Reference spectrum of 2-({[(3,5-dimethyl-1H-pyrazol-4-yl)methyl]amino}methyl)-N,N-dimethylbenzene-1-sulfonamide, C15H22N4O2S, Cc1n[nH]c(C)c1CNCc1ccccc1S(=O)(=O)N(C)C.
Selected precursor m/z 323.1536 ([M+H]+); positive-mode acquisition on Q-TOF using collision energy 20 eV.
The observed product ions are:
{109.0768|100; 170.0278|79; 215.0855|97}
